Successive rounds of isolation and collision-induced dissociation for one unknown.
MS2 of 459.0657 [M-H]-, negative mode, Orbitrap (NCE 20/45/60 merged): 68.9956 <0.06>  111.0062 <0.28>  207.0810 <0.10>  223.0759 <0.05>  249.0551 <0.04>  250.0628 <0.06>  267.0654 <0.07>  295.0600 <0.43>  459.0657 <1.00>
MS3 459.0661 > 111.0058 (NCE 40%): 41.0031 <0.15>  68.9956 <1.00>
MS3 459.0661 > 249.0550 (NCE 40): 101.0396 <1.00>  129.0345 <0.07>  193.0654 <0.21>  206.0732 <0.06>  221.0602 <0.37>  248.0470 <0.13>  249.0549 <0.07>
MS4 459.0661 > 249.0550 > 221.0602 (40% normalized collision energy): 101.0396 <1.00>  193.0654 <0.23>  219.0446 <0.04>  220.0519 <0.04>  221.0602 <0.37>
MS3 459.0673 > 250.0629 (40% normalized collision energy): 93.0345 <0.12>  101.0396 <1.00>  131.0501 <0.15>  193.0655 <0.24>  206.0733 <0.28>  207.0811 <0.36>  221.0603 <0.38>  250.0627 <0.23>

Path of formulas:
C21H13F6O5- -(C18H11F3O4)-> C3H2F3O-
C21H13F6O5- -(C10H4F2O3)-> C11H9F4O2- -(CO)-> C10H9F4O-
formula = C21H14F6O5
class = Phenylpropanoids and polyketides > Coumarins and derivatives > Hydroxycoumarins
smiles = CC(OC(=O)c1ccc(Cc2c(O)c3ccccc3oc2=O)cc1)(C(F)(F)F)C(F)(F)F
name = Tecarfarin
